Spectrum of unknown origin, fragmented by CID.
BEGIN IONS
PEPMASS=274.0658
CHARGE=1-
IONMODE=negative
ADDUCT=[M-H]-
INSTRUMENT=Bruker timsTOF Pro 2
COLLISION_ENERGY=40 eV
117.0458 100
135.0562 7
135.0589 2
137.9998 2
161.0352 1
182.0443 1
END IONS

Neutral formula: C13H13N3O2S. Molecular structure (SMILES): Cc1nc(CC(=O)Nc2ccccc2C(N)=O)cs1.
